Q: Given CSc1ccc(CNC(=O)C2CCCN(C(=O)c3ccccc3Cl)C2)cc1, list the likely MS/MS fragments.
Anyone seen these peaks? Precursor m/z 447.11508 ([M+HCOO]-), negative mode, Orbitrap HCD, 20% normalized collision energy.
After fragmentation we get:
picco 44.99764: 1.00; picco 174.95550: 0.06; picco 242.94199: 0.06; picco 401.10888: 0.31 = C21H22ClN2O2S-
